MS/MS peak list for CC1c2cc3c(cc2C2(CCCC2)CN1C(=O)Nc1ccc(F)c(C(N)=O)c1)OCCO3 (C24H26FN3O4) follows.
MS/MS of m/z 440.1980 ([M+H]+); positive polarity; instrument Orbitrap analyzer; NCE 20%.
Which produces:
mz,intensity
44.0494,24
98.0963,4
149.0596,28
155.0610,2
163.0753,59
196.1113,3
198.0671,7
217.1224,26
224.0832,14
243.1380,32
258.1491,3
260.1322,2
260.1646,100
276.1141,3
278.1304,19
286.1439,7
423.1712,11
440.1978,70
